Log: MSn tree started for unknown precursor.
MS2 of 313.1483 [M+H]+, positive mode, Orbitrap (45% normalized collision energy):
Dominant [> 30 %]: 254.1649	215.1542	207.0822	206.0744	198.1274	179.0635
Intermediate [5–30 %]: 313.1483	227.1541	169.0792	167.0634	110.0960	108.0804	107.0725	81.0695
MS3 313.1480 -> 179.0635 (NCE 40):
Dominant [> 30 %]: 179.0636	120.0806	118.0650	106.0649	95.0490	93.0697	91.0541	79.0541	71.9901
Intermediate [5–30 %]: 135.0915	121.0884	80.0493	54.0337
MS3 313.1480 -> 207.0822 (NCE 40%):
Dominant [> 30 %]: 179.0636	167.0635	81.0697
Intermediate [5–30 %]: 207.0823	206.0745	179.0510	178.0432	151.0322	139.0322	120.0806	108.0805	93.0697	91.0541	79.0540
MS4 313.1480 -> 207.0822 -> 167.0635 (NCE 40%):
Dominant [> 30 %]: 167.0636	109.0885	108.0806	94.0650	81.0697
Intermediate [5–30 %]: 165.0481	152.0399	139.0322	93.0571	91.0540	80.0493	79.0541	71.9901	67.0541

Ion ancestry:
C17H21N4S+ -(C8H10N2)-> C9H11N2S+
C17H21N4S+ -(C7H8N)-> C10H13N3S+ -(C2H2N)-> C8H11N2S+
Formula	C17H20N4S
Smiles	c1c(C)cccc1NC1=NC(=S)N(CC#N)C12CCCCC2
